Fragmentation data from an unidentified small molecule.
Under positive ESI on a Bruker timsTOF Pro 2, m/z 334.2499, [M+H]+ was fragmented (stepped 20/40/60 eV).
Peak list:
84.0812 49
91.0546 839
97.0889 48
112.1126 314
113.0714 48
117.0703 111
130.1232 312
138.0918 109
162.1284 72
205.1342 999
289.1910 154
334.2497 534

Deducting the [M+H]+ adduct from the precursor gives 334.2499 - 1.0073 = 333.2426 Da.
Accurate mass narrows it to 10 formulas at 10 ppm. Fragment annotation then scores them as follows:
C16H32FN3O3 -0.4 ppm, 25%
C19H31N3O2 +3.0 ppm, 100%
C14H32ClN7 +5.6 ppm, 51%
C12H28FN9O +7.6 ppm, 34%
C24H31N -9.1 ppm, 47%
C19H31N3O2 is favoured by the fragmentation data (+3.0 ppm; RDBE 6).
Main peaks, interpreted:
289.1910 C17H25N2O2+, loss of dimethylamine or ethylamine (C2H7N)
205.1342 C12H17N2O+, loss of C7H15NO
138.0918 C8H12NO+, loss of C11H20N2O
130.1232 C7H16NO+, loss of C12H16N2O
117.0703 C9H9+, loss of C10H23N3O2
112.1126 C7H14N+, loss of C12H18N2O2
91.0546 C7H7+, loss of C12H25N3O2; benzyl/tropylium
Assigned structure CN(C)C(CNC(=O)N1CCCC1C(C)(C)O)Cc1ccccc1; molecular formula C19H31N3O2.
